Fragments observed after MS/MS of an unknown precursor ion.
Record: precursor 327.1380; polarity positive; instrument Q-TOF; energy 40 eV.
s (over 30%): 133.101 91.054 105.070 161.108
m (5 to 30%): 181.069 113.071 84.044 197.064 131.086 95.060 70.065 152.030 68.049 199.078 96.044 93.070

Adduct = [M+H]+
Formula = C15H22N2O4S
Groups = amide; alcohol; sulfonamide; benzene ring; pyrrolidine
Smiles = CCC(C)c1ccc(S(=O)(=O)N2CCC(O)(C(N)=O)C2)cc1
